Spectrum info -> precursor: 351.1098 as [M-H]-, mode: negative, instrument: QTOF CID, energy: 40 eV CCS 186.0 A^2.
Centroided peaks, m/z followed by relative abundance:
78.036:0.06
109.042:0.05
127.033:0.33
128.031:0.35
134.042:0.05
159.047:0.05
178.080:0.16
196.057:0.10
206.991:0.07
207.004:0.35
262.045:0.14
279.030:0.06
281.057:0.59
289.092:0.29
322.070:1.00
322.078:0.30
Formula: C16H18F2N4OS. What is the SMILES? CCNc1nc(C(=O)N2CCN(c3cc(F)ccc3F)CC2)cs1.
